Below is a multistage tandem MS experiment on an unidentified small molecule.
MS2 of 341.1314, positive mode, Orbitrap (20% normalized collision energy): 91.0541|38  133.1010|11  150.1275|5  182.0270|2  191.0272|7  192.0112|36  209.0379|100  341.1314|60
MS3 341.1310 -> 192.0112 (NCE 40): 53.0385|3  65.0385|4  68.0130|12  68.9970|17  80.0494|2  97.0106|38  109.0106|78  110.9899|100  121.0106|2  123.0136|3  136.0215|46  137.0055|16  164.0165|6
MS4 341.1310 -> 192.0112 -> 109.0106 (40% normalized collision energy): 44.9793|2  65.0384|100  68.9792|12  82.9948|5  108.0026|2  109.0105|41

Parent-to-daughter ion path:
C19H21N2O2S+ -(C10H15N)-> C9H6NO2S+
Q: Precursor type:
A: [M+H]+
Q: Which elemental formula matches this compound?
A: C19H20N2O2S
Q: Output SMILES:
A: CC(CCc1ccccc1)NC(=O)Cc1cc(-c2cccs2)on1
